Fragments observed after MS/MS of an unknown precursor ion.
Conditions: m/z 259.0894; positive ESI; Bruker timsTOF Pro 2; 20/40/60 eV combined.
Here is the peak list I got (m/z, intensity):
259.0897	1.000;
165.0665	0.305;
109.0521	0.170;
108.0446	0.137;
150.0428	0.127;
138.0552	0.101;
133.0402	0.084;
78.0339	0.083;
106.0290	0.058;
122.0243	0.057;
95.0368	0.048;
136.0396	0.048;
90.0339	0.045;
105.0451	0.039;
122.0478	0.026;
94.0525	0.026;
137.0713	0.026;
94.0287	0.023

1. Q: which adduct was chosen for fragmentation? [M+H]+
2. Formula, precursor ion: C11H13F2N2O3+
3. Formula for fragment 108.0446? C6H6NO+
4. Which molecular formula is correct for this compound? C11H12F2N2O3
5. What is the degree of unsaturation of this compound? 6
6. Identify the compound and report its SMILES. COc1ccc(C(=O)N2CC(O)(C(F)F)C2)cn1
